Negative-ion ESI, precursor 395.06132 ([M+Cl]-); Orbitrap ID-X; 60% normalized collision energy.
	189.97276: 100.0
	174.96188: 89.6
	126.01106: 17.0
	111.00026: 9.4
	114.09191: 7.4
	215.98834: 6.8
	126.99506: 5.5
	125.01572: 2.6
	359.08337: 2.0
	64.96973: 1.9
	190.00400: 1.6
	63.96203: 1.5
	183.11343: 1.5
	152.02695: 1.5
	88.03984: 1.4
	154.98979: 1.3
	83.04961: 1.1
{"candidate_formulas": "C12H16N4O9 (+0.5 ppm), C14H13FN8OS (+0.6 ppm), C12H19ClF6O3 (-2.1 ppm), C15H21ClN2O4S (+2.4 ppm); 65 CHNOPSFCl formulas within 5 ppm", "formula": "C15H21ClN2O4S", "fragments": "215.98834 C8H7ClNO2S-; 189.97276 C6H5ClNO2S-; 174.96188 C6H4ClO2S-; 114.09191 C6H12NO-; 111.00026 C6H4Cl-", "smiles": "CC(NS(=O)(=O)c1ccc(Cl)cc1)C(=O)NCC1(O)CCCC1"}
